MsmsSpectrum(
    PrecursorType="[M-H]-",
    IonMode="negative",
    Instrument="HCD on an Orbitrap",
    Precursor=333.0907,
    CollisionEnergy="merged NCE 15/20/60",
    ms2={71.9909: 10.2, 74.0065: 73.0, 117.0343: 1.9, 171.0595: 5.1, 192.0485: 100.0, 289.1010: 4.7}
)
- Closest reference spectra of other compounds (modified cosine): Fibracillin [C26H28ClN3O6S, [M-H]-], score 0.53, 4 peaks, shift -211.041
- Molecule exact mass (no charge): 334.0987
- Which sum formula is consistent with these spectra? C16H18N2O4S
- Product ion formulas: 289.1010 C15H17N2O2S-, 192.0485 C10H10NOS-, 171.0595 C7H11N2OS-, 74.0065 C2H4NS-, 71.9909 C2H2NS-
- Observed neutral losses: CO2 (carbon dioxide) to 289.1010
- Chemical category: Amino acids, peptides, and analogues
- Anyone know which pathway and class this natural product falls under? Amino acids and Peptides / β-lactams
- Give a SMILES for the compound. CC1(C)SC2C(NC(=O)Cc3ccccc3)C(=O)N2C1C(=O)O
- Best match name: penicillin g
- Typical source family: Trichocomaceae
